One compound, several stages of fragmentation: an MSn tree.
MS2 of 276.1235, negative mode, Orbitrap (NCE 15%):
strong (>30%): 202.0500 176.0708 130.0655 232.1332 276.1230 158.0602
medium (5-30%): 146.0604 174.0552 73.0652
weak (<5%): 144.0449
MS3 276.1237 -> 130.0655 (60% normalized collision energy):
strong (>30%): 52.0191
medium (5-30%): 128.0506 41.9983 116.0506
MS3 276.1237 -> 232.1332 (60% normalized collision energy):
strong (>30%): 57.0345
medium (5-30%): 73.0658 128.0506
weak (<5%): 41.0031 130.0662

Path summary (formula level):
C15H18NO4- -(C6H10O4)-> C9H8N-
C15H18NO4- -(CO2)-> C14H18NO2-
ADDUCT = [M-H]-
FORMULA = C15H19NO4
SMILES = CC(C)(C)OC(=O)N1c2ccccc2CCC1C(=O)O
